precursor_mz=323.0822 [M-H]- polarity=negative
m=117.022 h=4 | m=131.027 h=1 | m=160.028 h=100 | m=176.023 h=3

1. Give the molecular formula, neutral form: C13H16N4O4S
2. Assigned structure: NCC1CCCN1S(=O)(=O)c1ccc2[nH]c(=O)[nH]c(=O)c2c1
3. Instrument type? Bruker timsTOF Pro 2
4. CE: 60 eV
5. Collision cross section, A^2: 171.9
